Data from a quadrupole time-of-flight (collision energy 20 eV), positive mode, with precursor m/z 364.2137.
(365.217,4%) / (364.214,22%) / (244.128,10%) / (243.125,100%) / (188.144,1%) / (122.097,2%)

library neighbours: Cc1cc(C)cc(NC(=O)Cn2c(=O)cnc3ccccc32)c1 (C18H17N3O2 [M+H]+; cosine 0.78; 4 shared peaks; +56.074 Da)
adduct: [M+H]+
formula: C21H25N5O
fragments: 243.125 C13H15N4O+
smiles: Cc1noc(-c2cccnc2NCC(C2CC2)N(C)Cc2ccccc2)n1
